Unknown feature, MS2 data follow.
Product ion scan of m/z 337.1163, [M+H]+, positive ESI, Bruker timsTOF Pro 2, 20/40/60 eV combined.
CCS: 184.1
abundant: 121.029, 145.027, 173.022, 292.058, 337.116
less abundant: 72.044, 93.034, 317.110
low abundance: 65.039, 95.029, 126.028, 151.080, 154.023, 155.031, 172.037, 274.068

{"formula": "C17H15F3N2O2", "smiles": "CN(C)C(=O)c1ccc(NC(=O)c2ccc(C(F)(F)F)cc2)cc1", "name": "N,N-dimethyl-4-[4-(trifluoromethyl)benzamido]benzamide"}
